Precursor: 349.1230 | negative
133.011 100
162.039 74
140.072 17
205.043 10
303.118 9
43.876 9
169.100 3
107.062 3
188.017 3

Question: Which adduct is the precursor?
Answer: [M+HCOO]-
Question: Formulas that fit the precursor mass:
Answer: C16H20N2O2S (+0.8 ppm), C12H23ClF2O4 (-1.6 ppm), C10H22F2N2O4S (-6.7 ppm), C16H17FN2O3 (+8.1 ppm); 42 CHNOPSFCl formulas within 10 ppm
Question: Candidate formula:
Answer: C16H20N2O2S
Question: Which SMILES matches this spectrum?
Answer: O=C(NCc1cc2ccccc2s1)NC1CCCC(O)C1
Question: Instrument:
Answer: Bruker timsTOF Pro 2
Question: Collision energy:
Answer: 40 eV
Question: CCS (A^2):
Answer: 188.3
